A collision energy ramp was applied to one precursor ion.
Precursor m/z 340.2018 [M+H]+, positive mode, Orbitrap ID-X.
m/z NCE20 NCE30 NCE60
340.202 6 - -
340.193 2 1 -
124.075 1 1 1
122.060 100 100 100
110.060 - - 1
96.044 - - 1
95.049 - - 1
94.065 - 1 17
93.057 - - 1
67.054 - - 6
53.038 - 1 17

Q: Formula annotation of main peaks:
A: 122.060 C7H8NO+, 94.065 C6H8N+, 53.038 C4H5+
Q: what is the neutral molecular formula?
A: C20H25N3O2
Q: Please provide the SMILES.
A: COc1ccc(CN2CCN(C(=O)CCc3ccccc3)CC2)cn1
Q: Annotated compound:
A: 1-{4-[(6-METHOXYPYRIDIN-3-YL)METHYL]PIPERAZIN-1-YL}-3-PHENYLPROPAN-1-ONE
